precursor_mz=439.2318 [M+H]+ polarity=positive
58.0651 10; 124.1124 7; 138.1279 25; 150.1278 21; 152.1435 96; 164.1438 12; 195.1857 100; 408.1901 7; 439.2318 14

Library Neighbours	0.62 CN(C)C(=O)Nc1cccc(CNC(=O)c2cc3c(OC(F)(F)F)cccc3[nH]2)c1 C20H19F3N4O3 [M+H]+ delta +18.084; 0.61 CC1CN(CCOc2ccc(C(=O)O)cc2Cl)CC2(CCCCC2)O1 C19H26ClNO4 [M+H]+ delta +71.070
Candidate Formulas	C23H33F2N2O2P (-0.6 ppm), C22H29F3N4O2 (+0.6 ppm), C15H29F3N10S (-1.0 ppm); 57 CHNOPSFCl formulas within 5 ppm
Formula	C22H29F3N4O2
Fragments	408.1901 C21H25F3N3O2+; 195.1857 C12H23N2+; 164.1438 C11H18N+; 152.1435 C10H18N+; 150.1278 C10H16N+; 138.1279 C9H16N+; 124.1124 C8H14N+; 58.0651 C3H8N+
Neutral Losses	CH5N (methylamine) to 408.1901
Smiles	C(F)(F)(F)c1ccc2c(c1)NC(=O)CN2C(=O)C(C)N1CCCC2(CCN(C)CC2)C1
Instrument	Orbitrap ID-X
Collision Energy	45% (normalized)
